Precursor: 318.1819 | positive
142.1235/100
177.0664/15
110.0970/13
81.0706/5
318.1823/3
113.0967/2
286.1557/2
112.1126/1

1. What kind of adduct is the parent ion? [M+H]+
2. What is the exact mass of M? 317.1739
3. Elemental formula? C17H23N3O3
4. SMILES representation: COc1ccccc1-c1nnc(CNC2CCCCC2OC)o1
5. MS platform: Bruker timsTOF Pro 2
6. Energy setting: 20 eV
7. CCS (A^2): 178.9
